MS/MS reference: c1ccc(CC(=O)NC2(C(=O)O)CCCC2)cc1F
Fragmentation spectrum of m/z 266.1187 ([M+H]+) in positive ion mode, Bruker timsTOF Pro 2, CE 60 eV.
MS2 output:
strong (>30%): 83.029 84.081 109.045
medium (5-30%): 67.055
weak (<5%): 89.038
